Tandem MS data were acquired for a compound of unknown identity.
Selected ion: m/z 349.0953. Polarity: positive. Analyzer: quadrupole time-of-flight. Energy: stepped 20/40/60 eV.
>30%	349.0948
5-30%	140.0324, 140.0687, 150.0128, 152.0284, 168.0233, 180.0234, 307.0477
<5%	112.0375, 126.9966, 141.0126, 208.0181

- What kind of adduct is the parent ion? [M+H]+
- Neutral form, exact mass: 348.0868
- Any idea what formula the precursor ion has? C13H16F3N4O2S+
- Dominant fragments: 307.0477 C10H10F3N4O2S+, 140.0687 C5H9F3N+, 140.0324 C4H5F3NO+
- Note: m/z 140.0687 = C5H9F3N+
- Losses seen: C3H6 (propene) to 307.0477
- Which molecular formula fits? C13H15F3N4O2S
- How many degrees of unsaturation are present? 7
- Substructures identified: amide; pyrimidine; trifluoromethyl
- What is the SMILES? c1(C)nsc2ncn(CC(=O)N(CC(F)(F)F)C(C)C)c(=O)c12
